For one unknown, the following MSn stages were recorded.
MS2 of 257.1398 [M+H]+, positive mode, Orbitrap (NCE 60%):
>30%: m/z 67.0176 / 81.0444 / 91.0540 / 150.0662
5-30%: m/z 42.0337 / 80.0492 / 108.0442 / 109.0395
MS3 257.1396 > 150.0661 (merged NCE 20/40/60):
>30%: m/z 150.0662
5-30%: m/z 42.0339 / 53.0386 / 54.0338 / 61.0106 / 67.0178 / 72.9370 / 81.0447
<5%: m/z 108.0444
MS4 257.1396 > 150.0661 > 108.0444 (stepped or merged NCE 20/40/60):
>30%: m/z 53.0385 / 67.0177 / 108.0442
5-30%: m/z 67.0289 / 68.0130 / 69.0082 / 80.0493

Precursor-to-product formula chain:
C14H17N4O+ -(C7H9N)-> C7H8N3O+ -(CH2N2)-> C6H6NO+
{"formula": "C14H16N4O", "smiles": "Cc1nc(N)nc(C)c1C(=O)NCc1ccccc1"}
